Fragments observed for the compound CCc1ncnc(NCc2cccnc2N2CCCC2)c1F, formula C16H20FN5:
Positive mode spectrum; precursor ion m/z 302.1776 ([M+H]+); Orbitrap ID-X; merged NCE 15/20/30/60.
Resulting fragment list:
  89.0384	0.022
  92.0492	0.047
  110.0598	0.222
  129.0446	0.024
  132.0806	0.024
  133.0758	0.038
  144.0807	0.029
  146.0836	0.106
  149.1072	0.104
  159.0914	0.055
  161.1071	1.000
  191.0339	0.238
  246.1126	0.051
  302.1759	0.179
